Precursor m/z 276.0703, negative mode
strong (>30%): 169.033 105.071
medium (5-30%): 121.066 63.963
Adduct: [M-H]-
Neutral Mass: 277.0773
Formula: C14H15NO3S
Smiles: Cc1ccc(S(=O)(=O)Nc2ccccc2O)c(C)c1
Instrument: Bruker timsTOF Pro 2
Collision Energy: 40 eV
Ccs: 160.6
